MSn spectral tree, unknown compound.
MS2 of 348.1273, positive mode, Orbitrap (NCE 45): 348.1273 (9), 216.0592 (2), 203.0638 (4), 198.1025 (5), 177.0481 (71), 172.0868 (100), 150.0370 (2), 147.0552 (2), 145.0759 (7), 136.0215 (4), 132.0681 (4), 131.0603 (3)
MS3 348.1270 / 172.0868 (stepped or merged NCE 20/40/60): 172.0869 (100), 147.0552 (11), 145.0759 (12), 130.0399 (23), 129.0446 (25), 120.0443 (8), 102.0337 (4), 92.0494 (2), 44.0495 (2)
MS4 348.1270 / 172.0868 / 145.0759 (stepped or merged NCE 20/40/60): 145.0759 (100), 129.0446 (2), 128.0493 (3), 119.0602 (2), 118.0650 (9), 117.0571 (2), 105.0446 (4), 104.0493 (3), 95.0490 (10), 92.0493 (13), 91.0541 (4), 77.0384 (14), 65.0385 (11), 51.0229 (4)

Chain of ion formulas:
C19H18N5S+, minus C9H8N2S gives C10H10N3+, minus CHN gives C9H9N2+
{"adduct": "[M+H]+", "formula": "C19H17N5S", "smiles": "n1c(N2CCN(c3nsc4ccccc34)CC2)cnc2ccccc12"}
